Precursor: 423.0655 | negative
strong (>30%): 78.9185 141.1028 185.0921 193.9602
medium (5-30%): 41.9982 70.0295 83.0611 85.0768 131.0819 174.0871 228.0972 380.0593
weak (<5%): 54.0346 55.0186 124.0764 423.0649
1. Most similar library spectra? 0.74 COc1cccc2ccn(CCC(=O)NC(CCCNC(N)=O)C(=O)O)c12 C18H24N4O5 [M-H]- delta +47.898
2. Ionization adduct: [M-H]-
3. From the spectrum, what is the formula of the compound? C17H21BrN4O4
4. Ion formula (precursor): C17H20BrN4O4-
5. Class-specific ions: 78.9185 = bromide; 41.9982 = cyanate
6. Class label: Carboxylic acids and derivatives / Amino acids, peptides, and analogues
7. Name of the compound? EiM08-12025
8. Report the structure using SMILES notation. NC(=O)NCCCC(NC(=O)CCn1ccc2c(Br)cccc21)C(=O)O
9. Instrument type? Orbitrap ID-X, MSn scans merged into one pseudo-MS2
10. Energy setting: stepped or merged NCE 20/30/40/60
